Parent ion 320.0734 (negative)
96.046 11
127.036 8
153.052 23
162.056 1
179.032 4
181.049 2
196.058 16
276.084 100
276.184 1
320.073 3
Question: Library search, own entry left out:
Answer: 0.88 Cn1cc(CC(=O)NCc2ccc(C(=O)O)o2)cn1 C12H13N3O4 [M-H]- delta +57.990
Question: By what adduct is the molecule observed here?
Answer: [M-H]-
Question: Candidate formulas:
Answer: C13H18Cl2FN3O (-1.3 ppm), C16H13F2NO4 (-1.8 ppm), C9H10F3N7O3 (+3.0 ppm), C13H13FN5O2P (+4.9 ppm); 73 CHNOPSFCl formulas within 10 ppm
Question: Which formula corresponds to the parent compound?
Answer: C16H13F2NO4
Question: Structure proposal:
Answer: O=C(O)c1ccc(CNC(=O)C2CC2c2ccc(F)c(F)c2)o1
Question: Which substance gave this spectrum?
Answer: 5-({[2-(3,4-difluorophenyl)cyclopropyl]formamido}methyl)furan-2-carboxylic acid
Question: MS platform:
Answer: Bruker timsTOF Pro 2
Question: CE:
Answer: 20 eV
Question: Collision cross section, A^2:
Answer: 172.2
